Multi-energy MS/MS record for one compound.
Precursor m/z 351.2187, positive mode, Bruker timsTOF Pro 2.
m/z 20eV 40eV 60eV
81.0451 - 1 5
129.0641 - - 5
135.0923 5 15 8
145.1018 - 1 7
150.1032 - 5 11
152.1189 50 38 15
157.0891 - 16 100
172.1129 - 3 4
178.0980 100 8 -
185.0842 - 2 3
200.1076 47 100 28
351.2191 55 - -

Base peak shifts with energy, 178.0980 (C9H12N3O+) first, then 157.0891 (C11H11N+) at the top of the ramp.
Question: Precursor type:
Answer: [M+H]+
Question: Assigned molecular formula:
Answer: C21H26N4O
Question: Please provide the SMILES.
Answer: C1(c2ccn[nH]2)CCN(C(=O)c2cc3ccc(C(C)(C)C)cc3[nH]2)CC1
